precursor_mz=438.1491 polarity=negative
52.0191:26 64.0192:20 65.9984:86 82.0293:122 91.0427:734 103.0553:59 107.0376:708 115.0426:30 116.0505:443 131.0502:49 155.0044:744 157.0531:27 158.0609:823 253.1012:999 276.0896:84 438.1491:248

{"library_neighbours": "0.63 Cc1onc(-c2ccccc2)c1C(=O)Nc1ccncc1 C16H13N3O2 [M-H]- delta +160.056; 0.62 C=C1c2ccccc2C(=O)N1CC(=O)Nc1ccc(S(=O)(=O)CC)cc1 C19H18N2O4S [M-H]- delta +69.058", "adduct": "[M-H]-", "candidate_formulas": "C23H25N3O4S (-0.5 ppm), C16H27F6N3S2 (+3.0 ppm), C15H25Cl2F2N9 (-3.2 ppm), C23H22FN3O5 (+4.6 ppm); 102 CHNOPSFCl formulas within 5 ppm", "formula": "C23H25N3O4S", "precursor_ion": "C23H24N3O4S-", "fragments": "253.1012 C12H17N2O2S-; 158.0609 C10H8NO-; 155.0044 C6H5NO2S-", "groups": "amide; sulfonamide; benzene ring; piperidine", "smiles": "N(C(=O)c1c(-c2ccccc2)noc1C)c1ccc(S(=O)(=O)N2CCC(C)CC2)cc1", "instrument": "Orbitrap ID-X, MSn scans merged into one pseudo-MS2", "collision_energy": "NCE 20/40/45/60 merged"}
